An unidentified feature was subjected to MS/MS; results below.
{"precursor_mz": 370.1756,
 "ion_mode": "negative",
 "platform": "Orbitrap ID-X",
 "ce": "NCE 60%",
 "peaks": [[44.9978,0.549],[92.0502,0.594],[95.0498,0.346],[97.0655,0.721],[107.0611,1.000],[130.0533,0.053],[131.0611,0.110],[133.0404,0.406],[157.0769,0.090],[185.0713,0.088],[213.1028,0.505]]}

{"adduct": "[M+HCOO]-", "fragments": "107.0611 C6H7N2-; 97.0655 C6H9O-; 92.0502 C6H6N-", "formula": "C19H23N3O2", "groups": "amide, aniline nitrogen, benzene ring", "smiles": "Nc1ccccc1NC(=O)CCCCCC(=O)Nc1ccccc1"}
